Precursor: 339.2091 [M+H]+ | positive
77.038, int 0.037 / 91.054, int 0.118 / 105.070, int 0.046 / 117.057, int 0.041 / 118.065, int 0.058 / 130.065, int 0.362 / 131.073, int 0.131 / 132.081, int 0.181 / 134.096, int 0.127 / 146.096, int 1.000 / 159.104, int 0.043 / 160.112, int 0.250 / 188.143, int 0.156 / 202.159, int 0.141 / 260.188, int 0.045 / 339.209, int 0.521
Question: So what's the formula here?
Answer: C18H30N2O2S
Question: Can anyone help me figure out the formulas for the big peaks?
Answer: 160.112 C11H14N+; 146.096 C10H12N+; 130.065 C9H8N+
Question: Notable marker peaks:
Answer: 91.054 = benzyl/tropylium
Question: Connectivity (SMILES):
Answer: O=S(=O)(CC(C)C)NCCc1ccc2c(c1)CCCN2CCC
Question: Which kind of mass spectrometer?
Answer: Orbitrap ID-X, MSn scans merged into one pseudo-MS2
Question: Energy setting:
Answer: stepped or merged NCE 20/40/45/60
